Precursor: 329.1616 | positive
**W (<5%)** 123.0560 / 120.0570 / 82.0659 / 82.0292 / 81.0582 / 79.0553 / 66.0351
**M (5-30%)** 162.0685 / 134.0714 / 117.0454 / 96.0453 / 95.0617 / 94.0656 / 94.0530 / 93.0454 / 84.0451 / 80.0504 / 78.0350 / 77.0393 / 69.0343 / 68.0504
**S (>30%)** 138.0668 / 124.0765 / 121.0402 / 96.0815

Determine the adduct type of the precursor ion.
[M+H]+
Q: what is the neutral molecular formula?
C17H20N4O3
Fragment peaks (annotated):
138.0668 C6H8N3O+, 124.0765 C7H10NO+, 121.0402 C6H5N2O+, 96.0815 C6H10N+, 68.0504 C4H6N+
Molecular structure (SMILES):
O=C(NC1CC(=O)N(C2CC2)C1)c1ccnc(NC(=O)C2CC2)c1
Compound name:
2-cyclopropaneamido-N-(1-cyclopropyl-5-oxopyrrolidin-3-yl)pyridine-4-carboxamide
Which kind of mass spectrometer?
Bruker timsTOF Pro 2
CE:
60 eV
Collision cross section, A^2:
191.3
